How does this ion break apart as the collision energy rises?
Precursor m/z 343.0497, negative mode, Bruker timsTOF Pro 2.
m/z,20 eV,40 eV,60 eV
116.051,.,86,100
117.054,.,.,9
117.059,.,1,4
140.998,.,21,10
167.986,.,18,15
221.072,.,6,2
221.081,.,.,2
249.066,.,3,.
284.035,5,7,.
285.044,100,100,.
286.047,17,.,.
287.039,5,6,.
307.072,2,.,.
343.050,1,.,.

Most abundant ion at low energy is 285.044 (C15H10ClN2O2-); at high energy it is 116.051 (C8H6N-).
1. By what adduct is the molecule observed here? [M-H]-
2. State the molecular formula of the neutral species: C17H13ClN2O4
3. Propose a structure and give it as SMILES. N#CCc1ccc(C(=O)Nc2ccc(OCC(=O)O)c(Cl)c2)cc1
